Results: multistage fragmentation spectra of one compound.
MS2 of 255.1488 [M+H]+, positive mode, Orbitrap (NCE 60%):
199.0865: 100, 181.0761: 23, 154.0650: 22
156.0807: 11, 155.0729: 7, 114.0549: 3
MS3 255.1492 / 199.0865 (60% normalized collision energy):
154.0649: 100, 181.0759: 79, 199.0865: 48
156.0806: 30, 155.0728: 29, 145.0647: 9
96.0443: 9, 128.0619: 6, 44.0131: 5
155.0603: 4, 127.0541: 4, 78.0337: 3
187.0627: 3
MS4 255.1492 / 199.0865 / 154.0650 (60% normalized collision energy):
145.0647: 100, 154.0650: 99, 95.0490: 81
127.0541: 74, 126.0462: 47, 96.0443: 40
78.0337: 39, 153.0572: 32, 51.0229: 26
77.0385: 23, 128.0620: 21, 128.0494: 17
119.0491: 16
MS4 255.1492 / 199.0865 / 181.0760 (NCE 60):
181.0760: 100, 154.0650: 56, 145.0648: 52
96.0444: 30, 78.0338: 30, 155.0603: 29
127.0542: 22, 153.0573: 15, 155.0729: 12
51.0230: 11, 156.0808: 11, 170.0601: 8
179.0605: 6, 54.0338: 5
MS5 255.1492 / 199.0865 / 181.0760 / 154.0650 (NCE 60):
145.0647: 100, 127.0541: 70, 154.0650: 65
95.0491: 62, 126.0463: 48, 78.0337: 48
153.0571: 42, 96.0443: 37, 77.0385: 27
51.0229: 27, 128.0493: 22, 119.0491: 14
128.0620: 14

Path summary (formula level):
C16H19N2O+, minus C4H8 gives C12H11N2O+, minus CH3NO gives C11H8N+
C16H19N2O+, minus C4H8 gives C12H11N2O+, minus H2O gives C12H9N2+, minus CHN gives C11H8N+
FORMULA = C16H18N2O
SMILES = CC(C)(C)NC(=O)c1cccc(-c2ccncc2)c1
